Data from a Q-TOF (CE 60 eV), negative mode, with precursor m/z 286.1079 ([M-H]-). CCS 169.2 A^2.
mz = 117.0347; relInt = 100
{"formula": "C16H17NO4", "groups": "carboxylic acid; amide; benzene ring; furan", "smiles": "CC(CN(C(=O)c1coc2ccccc12)C1CC1)C(=O)O", "name": "3-[1-(1-benzofuran-3-yl)-N-cyclopropylformamido]-2-methylpropanoic acid"}
